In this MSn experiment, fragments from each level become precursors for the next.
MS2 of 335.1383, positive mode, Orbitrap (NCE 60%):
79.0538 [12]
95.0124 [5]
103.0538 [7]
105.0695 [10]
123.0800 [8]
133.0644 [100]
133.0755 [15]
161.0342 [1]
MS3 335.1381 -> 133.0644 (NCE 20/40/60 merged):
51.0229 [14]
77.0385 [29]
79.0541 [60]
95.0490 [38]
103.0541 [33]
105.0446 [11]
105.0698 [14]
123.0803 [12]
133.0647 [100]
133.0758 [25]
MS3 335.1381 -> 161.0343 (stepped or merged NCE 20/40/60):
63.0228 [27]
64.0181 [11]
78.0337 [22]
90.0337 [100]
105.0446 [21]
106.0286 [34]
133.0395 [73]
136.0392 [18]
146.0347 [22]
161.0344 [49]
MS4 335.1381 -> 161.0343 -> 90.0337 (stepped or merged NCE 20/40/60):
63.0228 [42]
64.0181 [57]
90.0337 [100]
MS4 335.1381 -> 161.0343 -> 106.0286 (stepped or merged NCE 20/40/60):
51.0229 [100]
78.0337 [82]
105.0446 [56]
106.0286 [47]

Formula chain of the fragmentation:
C20H19N2O3+ -(C11H10N2O2)-> C9H9O+
C20H19N2O3+ -(C12H14O)-> C8H5N2O2+ -(C2HNO2)-> C6H4N+
C20H19N2O3+ -(C12H14O)-> C8H5N2O2+ -(C2HNO)-> C6H4NO+
1. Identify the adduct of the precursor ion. [M+H]+
2. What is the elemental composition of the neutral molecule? C20H18N2O3
3. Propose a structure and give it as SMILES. c1cc(C(=O)Nc2cccc(NC(=O)c3ccco3)c2)ccc1CC
